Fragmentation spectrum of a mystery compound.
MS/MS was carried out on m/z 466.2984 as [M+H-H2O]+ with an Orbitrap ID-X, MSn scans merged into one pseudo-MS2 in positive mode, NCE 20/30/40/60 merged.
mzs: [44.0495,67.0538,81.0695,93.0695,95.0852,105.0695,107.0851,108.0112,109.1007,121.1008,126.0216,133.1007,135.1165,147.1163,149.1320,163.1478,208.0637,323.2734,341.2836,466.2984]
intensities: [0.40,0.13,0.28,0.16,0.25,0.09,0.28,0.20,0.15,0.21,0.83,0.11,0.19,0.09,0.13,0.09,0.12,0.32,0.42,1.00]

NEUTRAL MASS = 483.3018
PRECURSOR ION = C26H44NO4S+
FORMULA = C26H45NO5S
RDBE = 5
CLASS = Lipids and lipid-like molecules / Steroids and steroid derivatives
NAME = Taurolithocholic acid
SMILES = C(CC(C)C1CCC2C3CCC4CC(O)CCC4(C)C3CCC12C)C(=O)NCCS(=O)(=O)O
MAIN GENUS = Homo
